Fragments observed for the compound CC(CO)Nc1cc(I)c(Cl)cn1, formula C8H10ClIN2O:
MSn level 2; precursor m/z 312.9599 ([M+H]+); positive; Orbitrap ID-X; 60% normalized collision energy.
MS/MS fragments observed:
dominant (>30%): [128.0135]
intermediate (5-30%): [59.0491 [C3H7O+] 93.0447 [C5H5N2+] 101.0026 153.0214 [C7H6ClN2+] 168.0449 [C8H9ClN2+] 254.9179 [C5H5ClIN2+]]
minor (<5%): [41.0386 [C3H5+] 127.0058 [C5H4ClN2+] 127.0182 133.0761 [C8H9N2+] 167.0371 [C8H8ClN2+] 253.9103 294.9494 [C8H9ClIN2+]]
